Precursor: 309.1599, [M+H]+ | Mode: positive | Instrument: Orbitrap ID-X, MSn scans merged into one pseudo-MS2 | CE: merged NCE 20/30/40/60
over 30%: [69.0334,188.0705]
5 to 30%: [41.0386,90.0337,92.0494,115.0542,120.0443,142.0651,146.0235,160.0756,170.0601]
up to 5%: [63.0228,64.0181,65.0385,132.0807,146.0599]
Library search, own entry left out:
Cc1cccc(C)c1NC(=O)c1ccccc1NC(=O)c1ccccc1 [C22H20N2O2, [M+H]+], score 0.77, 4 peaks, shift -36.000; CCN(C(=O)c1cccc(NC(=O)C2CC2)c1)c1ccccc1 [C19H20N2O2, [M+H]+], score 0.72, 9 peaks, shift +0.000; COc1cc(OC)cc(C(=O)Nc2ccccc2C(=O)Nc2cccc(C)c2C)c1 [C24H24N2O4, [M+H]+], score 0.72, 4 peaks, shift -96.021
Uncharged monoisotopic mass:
308.1525
Molecular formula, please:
C19H20N2O2
Formula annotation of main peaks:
188.0705 C11H10NO2+, 146.0235 C8H4NO2+, 120.0443 C7H6NO+, 90.0337 C6H4N+, 69.0334 C4H5O+
Which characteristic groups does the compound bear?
amide, benzene ring
What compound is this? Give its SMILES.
Cc1ccc(NC(=O)c2ccccc2NC(=O)C2CC2)cc1C
Identify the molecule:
2-[(cyclopropylcarbonyl)amino]-N-(3,4-dimethylphenyl)benzamide
